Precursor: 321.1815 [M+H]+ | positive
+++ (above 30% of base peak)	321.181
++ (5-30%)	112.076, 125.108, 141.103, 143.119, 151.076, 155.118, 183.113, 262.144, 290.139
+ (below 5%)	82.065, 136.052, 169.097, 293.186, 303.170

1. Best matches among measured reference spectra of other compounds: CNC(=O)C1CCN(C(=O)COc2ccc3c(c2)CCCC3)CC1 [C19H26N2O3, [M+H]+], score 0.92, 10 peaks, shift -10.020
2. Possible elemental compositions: C17H24N2O4 (+1.9 ppm), C15H29FN2S2 (-4.4 ppm), C12H24F4N2O3 (+6.0 ppm), C18H25FN2S (+6.2 ppm), C8H23F3N8S (+7.4 ppm); 26 CHNOPSFCl formulas within 10 ppm
3. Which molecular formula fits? C17H24N2O4
4. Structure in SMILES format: O(CC(=O)N1CCC(C(=O)NC)CC1)c1ccc(C)cc1OC
5. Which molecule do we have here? 1-[2-(2-methoxy-4-methylphenoxy)acetyl]-N-methylpiperidine-4-carboxamide
6. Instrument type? Bruker timsTOF Pro 2
7. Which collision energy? 20 eV
8. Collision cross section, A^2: 177.9
